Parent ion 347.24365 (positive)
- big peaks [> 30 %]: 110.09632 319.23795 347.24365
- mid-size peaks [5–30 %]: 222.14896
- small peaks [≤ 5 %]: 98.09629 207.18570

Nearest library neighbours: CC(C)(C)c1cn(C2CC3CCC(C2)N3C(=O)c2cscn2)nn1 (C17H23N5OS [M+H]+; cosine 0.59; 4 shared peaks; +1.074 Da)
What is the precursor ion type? [M+H]+
Which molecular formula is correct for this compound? C19H30N4O2
Moieties: amide, piperidine, pyrrolidine
What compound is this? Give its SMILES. CC(C)(C)c1cn(C2CC3CCC(C2)N3C(=O)C2CCOCC2)nn1
Instrument: Orbitrap ID-X
Energy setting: NCE 20
